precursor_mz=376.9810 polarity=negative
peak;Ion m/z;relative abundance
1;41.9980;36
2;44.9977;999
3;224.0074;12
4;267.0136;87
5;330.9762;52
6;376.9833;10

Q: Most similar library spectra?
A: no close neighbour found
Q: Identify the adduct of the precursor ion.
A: [M+HCOO]-
Q: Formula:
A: C11H13BrN2O3S
Q: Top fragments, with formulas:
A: 330.9762 C11H12BrN2O3S-; 267.0136 C11H12BrN2O-; 41.9980 CNO-
Q: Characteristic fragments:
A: 41.9980 = cyanate
Q: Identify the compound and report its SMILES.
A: NC(=O)CN1C(c2ccc(Br)cc2)CCS1(=O)=O
Q: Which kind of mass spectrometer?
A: Orbitrap ID-X
Q: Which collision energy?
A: NCE 15
